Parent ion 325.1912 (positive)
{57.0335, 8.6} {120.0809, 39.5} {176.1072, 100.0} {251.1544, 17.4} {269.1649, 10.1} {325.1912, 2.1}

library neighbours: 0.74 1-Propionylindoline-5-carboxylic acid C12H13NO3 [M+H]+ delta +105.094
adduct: [M+H]+
neutral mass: 324.1838
formula: C20H24N2O2
fragments: 269.1649 C17H21N2O+, 251.1544 C17H19N2+, 176.1072 C11H14NO+, 120.0809 C8H10N+, 57.0335 C3H5O+
rdbe: 10
smiles: CCC(=O)N(CCN(C(=O)CC)c1ccccc1)c1ccccc1
instrument: Orbitrap ID-X
collision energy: stepped or merged NCE 15/20/30/60
